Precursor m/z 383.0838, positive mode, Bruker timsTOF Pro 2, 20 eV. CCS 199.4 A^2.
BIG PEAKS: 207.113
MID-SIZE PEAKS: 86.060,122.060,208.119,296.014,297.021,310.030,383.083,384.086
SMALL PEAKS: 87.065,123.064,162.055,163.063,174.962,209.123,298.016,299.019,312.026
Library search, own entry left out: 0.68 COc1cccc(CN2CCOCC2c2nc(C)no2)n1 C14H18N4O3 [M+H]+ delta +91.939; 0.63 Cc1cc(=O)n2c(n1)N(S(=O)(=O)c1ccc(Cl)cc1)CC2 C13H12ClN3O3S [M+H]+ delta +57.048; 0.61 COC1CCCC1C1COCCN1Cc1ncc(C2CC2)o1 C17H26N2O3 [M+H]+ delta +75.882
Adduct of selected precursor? [M+H]+
Based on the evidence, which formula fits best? C17H19ClN2O4S
Which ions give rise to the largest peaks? 207.113 C11H15N2O2+; 122.060 C7H8NO+; 86.060 C4H8NO+
Annotated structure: CCNC(=O)COc1ccc(N(C)S(=O)(=O)c2ccc(Cl)cc2)cc1
